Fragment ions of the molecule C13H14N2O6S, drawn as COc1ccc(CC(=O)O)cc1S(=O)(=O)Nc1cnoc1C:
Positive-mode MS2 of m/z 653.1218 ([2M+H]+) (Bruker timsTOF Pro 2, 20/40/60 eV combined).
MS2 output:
m [5-30%]: m/z 91.055 [C7H7+]	109.066 [C7H9O+]	135.045 [C8H7O2+]	163.049	181.050	194.082
s [above 30% of base peak]: m/z 327.065 [C13H15N2O6S+]
CCS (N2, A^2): 229.7
